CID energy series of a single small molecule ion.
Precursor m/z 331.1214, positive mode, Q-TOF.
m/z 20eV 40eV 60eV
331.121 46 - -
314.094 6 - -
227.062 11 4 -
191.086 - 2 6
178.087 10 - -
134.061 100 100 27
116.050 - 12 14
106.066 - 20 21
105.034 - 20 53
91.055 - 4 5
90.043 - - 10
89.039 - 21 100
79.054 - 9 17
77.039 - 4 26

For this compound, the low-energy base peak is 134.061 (C8H8NO+) and the high-energy base peak is 89.039 (C7H5+).
1. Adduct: [M+H]+
2. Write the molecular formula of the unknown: C18H19ClN2O2
3. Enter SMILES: NCc1ccc(C(=O)N2CCOC(c3ccccc3Cl)C2)cc1
